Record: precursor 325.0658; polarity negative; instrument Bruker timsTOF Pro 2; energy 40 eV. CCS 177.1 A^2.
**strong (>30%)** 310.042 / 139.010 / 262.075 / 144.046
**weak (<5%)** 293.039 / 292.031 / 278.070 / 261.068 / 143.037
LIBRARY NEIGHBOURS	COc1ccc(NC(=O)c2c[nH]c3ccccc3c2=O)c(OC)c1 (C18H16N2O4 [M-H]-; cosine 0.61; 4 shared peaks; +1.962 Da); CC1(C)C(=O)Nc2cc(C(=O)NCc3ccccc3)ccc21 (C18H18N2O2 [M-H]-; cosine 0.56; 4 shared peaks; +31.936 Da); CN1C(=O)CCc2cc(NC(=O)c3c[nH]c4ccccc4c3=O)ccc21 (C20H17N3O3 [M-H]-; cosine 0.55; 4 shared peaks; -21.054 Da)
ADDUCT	[M-H]-
CANDIDATE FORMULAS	C17H14N2O3S (+1.7 ppm), C13H20ClFO4S (-7.4 ppm), C9H13ClF2N6O3 (+7.7 ppm); 85 CHNOPSFCl formulas within 10 ppm
FORMULA	C17H14N2O3S
FRAGMENTS	310.042 C16H10N2O3S-; 293.039 C16H9N2O2S-; 262.075 C16H10N2O2-; 144.046 C9H6NO-; 139.010 C6H5NOS-
SMILES	CS(=O)c1cccc(NC(=O)c2c[nH]c3ccccc3c2=O)c1
